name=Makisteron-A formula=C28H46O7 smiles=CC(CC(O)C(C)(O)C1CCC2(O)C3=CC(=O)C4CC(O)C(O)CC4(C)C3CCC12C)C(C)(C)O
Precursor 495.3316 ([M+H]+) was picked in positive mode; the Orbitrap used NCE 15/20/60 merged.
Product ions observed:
459.311 100 C28H43O5+
371.222 76 C23H31O4+
357.206 36 C22H29O4+
95.085 36 C7H11+
145.101 28 C11H13+
179.143 25 C12H19O+
441.301 25 C28H41O4+
95.049 23 C6H7O+
